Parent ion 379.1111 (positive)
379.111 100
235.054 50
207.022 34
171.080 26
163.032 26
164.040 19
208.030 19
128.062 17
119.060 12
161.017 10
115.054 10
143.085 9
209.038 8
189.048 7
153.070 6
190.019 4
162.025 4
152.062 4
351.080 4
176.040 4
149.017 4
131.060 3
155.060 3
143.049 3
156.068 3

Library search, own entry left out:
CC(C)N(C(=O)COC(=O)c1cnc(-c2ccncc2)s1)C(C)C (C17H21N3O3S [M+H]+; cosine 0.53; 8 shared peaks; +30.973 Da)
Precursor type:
[M+H]+
Possible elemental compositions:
C21H18N2O3S (0.0 ppm), C13H28ClO6PS (+1.5 ppm), C13H22N4O5S2 (+1.8 ppm), C8H15ClF4N10O (-4.4 ppm); 78 CHNOPSFCl formulas within 5 ppm
Formula:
C21H18N2O3S
Which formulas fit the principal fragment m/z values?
235.054 C11H11N2O2S+, 207.022 C9H7N2O2S+, 171.080 C12H11O+, 164.040 C8H8N2S+, 163.032 C8H7N2S+
Elucidated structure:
O=C(O)Cn1c(SCCOc2cccc3ccccc23)nc2ccccc21
Which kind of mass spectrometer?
Orbitrap ID-X
Energy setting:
stepped or merged NCE 20/30/60
